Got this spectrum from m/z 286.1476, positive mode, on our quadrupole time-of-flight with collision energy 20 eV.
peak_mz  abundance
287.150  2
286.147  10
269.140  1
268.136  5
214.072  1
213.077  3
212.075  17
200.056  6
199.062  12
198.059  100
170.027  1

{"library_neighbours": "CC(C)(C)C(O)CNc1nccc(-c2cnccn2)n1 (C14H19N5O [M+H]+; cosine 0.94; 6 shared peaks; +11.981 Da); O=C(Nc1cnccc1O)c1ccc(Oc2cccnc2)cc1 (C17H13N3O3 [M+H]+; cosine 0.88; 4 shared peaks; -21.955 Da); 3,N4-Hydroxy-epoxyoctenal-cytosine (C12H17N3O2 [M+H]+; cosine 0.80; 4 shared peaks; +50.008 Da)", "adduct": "[M+H]+", "candidate_formulas": "C14H23NO3S (+1.6 ppm), C9H18F3N5O2 (-3.3 ppm), C14H20FNO4 (+9.4 ppm); 18 CHNOPSFCl formulas within 10 ppm", "formula": "C14H23NO3S", "fragments": "268.136 C14H22NO2S+; 212.075 C10H14NO2S+; 198.059 C9H12NO2S+", "name": "1-{[4-(ethanesulfonyl)phenyl]amino}-3,3-dimethylbutan-2-ol", "smiles": "CCS(=O)(=O)c1ccc(NCC(O)C(C)(C)C)cc1"}
